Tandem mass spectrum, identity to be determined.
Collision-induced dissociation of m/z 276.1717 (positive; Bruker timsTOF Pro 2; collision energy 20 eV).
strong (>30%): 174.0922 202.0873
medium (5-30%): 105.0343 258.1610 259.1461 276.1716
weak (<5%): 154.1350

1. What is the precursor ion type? [M+H]+
2. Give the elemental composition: C15H21N3O2
3. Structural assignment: C(CCN)NC(=O)C1CCCN1C(=O)c1ccccc1
